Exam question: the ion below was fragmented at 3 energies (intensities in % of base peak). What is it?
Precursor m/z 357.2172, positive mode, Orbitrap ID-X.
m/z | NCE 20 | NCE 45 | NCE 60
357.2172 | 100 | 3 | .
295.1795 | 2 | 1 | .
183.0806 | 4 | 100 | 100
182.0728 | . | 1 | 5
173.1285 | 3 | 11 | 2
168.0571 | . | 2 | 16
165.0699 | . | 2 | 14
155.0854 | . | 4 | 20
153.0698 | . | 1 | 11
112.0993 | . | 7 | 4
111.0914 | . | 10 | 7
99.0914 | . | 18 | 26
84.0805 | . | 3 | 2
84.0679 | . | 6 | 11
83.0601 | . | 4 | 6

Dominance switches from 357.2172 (C21H29N2O3+) to 183.0806 (C13H11O+) across the collision energy range.
Adduct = [M+H]+
Formula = C21H28N2O3
Smiles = c1ccccc1Oc1cccc(CN2CCN(CCOCCO)CC2)c1
